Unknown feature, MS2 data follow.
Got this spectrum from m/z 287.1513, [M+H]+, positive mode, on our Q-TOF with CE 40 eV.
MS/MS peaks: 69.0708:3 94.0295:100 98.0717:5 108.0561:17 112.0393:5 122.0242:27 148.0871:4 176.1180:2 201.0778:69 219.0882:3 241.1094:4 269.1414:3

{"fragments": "201.0778 C10H9N4O+, 122.0242 C6H4NO2+, 94.0295 C5H4NO+", "formula": "C15H18N4O2", "rdbe": "9", "groups": "amide, pyridine, pyrazole", "smiles": "Cc1cc(NC(=O)c2cccc(=O)[nH]2)nn1C(C)C1CC1"}
